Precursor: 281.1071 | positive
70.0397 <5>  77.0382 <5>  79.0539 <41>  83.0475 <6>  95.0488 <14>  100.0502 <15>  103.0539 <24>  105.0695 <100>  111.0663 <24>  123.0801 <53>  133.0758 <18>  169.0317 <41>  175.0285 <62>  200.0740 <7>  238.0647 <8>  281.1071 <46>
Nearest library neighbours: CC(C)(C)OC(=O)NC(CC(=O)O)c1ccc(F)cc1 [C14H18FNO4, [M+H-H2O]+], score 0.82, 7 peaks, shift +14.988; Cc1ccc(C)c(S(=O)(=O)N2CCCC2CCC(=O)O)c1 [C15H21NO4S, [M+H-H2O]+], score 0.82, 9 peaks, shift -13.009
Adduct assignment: [M+H]+
State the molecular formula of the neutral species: C12H16N4O2S
Resolved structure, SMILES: Cc1ccc(S(=O)(=O)N(C)Cc2ncn[nH]2)c(C)c1
Instrument: Orbitrap ID-X
Energy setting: merged NCE 20/30/60
